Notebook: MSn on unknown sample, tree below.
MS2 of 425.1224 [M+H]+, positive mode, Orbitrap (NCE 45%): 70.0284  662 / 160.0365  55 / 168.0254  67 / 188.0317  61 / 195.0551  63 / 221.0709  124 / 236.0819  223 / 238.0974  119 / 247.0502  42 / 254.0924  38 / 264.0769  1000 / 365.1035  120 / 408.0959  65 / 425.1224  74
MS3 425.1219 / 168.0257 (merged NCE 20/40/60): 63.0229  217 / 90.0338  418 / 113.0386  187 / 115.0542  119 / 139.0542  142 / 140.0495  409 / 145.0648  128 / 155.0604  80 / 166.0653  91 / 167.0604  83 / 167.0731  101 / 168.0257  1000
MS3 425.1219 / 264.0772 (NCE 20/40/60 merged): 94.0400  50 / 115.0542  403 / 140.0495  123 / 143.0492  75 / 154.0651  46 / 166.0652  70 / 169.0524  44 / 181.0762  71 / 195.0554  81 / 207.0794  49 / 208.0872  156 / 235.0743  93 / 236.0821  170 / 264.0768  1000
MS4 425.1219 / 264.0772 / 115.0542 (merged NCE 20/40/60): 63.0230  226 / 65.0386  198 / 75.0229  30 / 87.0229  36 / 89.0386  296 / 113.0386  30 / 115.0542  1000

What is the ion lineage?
C22H16F3N4O2+, minus C14H12FN3O gives C8H4F2NO+
C22H16F3N4O2+, minus C7H6F3N gives C15H10N3O2+, minus C6H3N3O2 gives C9H7+
{"formula": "C22H15F3N4O2", "smiles": "Nc1nccc(Oc2ccc3c(C(=O)Nc4cccc(C(F)(F)F)c4)cccc3c2)n1"}
